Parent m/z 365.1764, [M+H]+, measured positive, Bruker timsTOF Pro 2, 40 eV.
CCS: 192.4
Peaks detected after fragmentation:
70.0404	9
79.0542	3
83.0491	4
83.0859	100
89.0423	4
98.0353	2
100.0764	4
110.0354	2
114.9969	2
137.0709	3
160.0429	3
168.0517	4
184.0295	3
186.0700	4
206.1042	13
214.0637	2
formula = C16H24N6O2S
name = N-cyclohexyl-3-methyl-2-({5-[(1H-1,2,4-triazol-1-yl)methyl]-1,3,4-oxadiazol-2-yl}sulfanyl)butanamide
smiles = CC(C)C(Sc1nnc(Cn2cncn2)o1)C(=O)NC1CCCCC1
